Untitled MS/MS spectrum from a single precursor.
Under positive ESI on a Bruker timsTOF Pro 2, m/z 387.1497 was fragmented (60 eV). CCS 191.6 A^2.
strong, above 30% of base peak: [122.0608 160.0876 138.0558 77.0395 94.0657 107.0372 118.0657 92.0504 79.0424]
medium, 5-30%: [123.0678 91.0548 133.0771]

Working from [M+H]+: M = 387.1497 - 1.0073 = 386.1424 Da.
Against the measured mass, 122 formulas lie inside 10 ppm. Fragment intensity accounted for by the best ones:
C19H20ClFN6 +0.6 ppm, 100%
C14H17F3N8O2 -0.6 ppm, 100%
C16H20F6N2O2 -1.2 ppm, 100%
C19H22N4O3S +3.0 ppm, 100%
C19H22N4O3S and C19H20ClFN6 explain the fragments about equally well. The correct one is C19H22N4O3S (+3.0 ppm, RDBE 11).
Explaining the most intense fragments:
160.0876 C9H10N3+, loss of C10H13NO3S
122.0608 C7H8NO+, loss of C12H15N3O2S
94.0657 C6H8N+, loss of C13H15N3O3S
92.0504 C6H6N+, loss of C13H17N3O3S
77.0395 C6H5+, loss of C13H18N4O3S; phenyl
The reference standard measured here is 2-methoxy-6-({[5-(3-methylphenyl)-4-propyl-4H-1,2,4-triazol-3-yl]sulfonyl}methyl)pyridine, C19H22N4O3S, CCCn1c(-c2cccc(C)c2)nnc1S(=O)(=O)Cc1cccc(OC)n1.
